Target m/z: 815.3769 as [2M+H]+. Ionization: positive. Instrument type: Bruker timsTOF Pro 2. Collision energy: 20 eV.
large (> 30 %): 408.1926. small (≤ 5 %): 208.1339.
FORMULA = C23H25N3O4
SMILES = COc1ccc(C2CCCN2C(=O)CCc2nc(=O)c3ccccc3[nH]2)cc1OC
